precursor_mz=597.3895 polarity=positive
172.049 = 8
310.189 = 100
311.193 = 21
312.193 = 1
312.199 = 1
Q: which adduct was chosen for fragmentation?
[2M+Na]+
Top-ranked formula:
C17H25N3O
Output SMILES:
Cc1ccc(C(=O)N2CC3(CCCCC3)C2C(C)C)nn1
Instrument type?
Bruker timsTOF Pro 2
Collision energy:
40 eV
Collision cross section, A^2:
259.9
